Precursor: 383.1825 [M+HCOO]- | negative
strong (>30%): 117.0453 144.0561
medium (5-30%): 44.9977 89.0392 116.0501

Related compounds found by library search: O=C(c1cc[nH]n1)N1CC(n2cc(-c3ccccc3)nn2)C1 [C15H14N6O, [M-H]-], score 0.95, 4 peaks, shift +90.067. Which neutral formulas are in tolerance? C17H26N2O5 (+0.4 ppm), C10H23F5N6O (-3.1 ppm), C18H22N6O (-3.6 ppm), C20H25F3O (-4.3 ppm); 19 CHNOPSFCl formulas within 5 ppm. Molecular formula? C18H22N6O. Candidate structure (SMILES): c1ccccc1-c1cn(CCNC(=O)c2cc(C(C)C)nn2C)nn1. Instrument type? Orbitrap ID-X. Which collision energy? NCE 60.
